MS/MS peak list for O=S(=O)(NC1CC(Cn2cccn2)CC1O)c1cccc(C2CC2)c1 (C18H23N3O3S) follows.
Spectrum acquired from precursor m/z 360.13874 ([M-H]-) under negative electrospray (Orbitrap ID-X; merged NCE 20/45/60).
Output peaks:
>30%:
132.08141, 196.04321, 360.13847
5-30%:
63.96198, 67.02970, 79.98069, 181.03244
<5%:
133.06540
